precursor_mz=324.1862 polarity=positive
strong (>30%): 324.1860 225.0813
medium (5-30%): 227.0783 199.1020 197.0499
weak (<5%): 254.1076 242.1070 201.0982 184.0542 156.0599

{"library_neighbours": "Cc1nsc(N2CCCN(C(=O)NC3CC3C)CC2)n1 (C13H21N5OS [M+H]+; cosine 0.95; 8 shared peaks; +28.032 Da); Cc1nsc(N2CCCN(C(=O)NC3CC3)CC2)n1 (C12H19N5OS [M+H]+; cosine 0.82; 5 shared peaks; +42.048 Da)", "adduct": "[M+H]+", "formula": "C15H25N5OS", "fragments": "225.0813 C9H13N4OS+; 199.1020 C8H15N4S+; 197.0499 C7H9N4OS+", "smiles": "CCCC1CC1NC(=O)N1CCCN(c2nc(C)ns2)CC1", "instrument": "Bruker timsTOF Pro 2", "collision_energy": "20 eV", "ccs": "173.7"}
